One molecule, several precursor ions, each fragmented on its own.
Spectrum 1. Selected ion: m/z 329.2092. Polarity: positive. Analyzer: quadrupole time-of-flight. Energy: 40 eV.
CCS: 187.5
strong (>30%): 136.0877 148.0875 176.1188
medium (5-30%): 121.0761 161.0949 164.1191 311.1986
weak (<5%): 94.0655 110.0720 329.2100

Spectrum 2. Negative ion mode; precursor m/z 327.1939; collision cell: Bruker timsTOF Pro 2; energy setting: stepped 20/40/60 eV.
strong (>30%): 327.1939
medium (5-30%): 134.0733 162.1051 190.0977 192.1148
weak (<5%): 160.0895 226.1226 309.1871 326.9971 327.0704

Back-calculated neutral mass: 328.2019 from 329.2092 as [M+H]+; 328.2012 from 327.1939 as [M-H]-.
Suggest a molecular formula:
C17H24N6O
Key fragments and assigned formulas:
from the [M+H]+ precursor, 311.1986 C17H23N6+; 176.1188 C10H14N3+; 164.1191 C9H14N3+; 148.0875 C8H10N3+; 136.0877 C7H10N3+
Assigned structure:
C(C)c1nnc(C2CC(O)C(CNc3cc4c(nn3)CCC4)C2)[nH]1
